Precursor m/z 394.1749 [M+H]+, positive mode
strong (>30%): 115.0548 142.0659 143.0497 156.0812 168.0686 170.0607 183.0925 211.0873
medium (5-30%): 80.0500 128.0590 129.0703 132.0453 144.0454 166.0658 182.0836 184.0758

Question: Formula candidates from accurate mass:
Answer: C16H28ClN3O6 (+2.4 ppm), C20H22F3N3O2 (+3.1 ppm), C17H29ClFN3O2S (+5.9 ppm), C20H28FN3S2 (-8.3 ppm); 101 CHNOPSFCl formulas within 10 ppm
Question: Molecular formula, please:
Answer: C20H22F3N3O2
Question: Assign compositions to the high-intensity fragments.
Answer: 168.0686 C11H8N2+, 142.0659 C7H9FNO+, 80.0500 C5H6N+
Question: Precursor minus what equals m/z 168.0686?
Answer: C9H15F3NO2
Question: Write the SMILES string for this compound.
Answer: Cn1cc(CN2CCCC(O)(C(F)(F)F)CC2)c(-c2cc3ccccc3o2)n1
Question: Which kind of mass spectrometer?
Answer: Bruker timsTOF Pro 2
Question: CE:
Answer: 60 eV
Question: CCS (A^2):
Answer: 183.6
